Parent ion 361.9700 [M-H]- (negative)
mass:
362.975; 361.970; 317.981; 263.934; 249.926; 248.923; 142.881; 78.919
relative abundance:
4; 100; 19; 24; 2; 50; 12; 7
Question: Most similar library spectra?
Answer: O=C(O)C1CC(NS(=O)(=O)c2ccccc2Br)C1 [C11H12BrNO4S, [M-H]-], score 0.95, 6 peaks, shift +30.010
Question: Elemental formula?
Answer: C12H14BrNO5S
Question: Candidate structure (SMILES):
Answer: O=S(=O)(NC1CC(C(=O)O)C1)c1cc(OC)ccc1Br
Question: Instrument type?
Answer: Bruker timsTOF Pro 2
Question: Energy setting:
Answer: 20 eV
Question: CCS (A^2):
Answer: 164.5
